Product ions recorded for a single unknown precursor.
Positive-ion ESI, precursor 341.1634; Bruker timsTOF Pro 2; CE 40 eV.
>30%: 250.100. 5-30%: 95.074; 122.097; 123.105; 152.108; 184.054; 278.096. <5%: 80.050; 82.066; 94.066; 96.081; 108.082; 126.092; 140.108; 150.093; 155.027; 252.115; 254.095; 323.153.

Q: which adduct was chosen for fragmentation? [M+H]+
Neutral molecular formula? C17H25ClN2O3
What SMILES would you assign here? CN(C)C(=O)CC1(O)CCCN(CCOc2ccc(Cl)cc2)C1
